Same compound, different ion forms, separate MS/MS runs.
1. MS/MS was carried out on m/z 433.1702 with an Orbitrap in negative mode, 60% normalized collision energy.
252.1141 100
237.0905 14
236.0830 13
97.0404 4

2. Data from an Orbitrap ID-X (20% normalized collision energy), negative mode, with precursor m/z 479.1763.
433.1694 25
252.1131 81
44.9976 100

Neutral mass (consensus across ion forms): 434.1775 from 433.1702 as [M-H]-; 434.1781 from 479.1763 as [M+HCOO]-
What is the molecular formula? C24H26N4O2S. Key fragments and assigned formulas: from the [M+HCOO]- precursor, 433.1694 C24H25N4O2S-, 252.1131 C15H14N3O-. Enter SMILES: C(CC(=O)NCCc1cccs1)n1ccn2nc(-c3ccc(C(C)C)cc3)cc2c1=O.
